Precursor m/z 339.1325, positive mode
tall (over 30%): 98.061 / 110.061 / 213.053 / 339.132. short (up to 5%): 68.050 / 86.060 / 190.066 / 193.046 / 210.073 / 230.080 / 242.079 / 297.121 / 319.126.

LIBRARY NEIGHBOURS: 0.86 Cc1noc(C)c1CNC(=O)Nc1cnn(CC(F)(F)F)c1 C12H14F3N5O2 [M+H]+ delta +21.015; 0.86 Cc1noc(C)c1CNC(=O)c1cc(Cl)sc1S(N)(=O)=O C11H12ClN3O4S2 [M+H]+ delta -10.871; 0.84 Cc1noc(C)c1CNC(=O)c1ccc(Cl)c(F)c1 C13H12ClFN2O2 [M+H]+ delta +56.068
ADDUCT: [M+H]+
CANDIDATE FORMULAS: C14H27ClN2OS2 (-0.3 ppm), C14H19ClN6O2 (-1.7 ppm), C17H17F3N2O2 (+3.0 ppm), C22H20ClF (+4.3 ppm), C20H14N6 (-8.2 ppm); 70 CHNOPSFCl formulas within 10 ppm
FORMULA: C17H17F3N2O2
PRECURSOR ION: C17H18F3N2O2+
GROUPS: amide; benzene ring; trifluoromethyl
SMILES: FC(F)(F)c1ccccc1C1CC1C(=O)NCc1c(C)noc1C
INSTRUMENT: Bruker timsTOF Pro 2
COLLISION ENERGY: 20 eV
CCS: 171.0
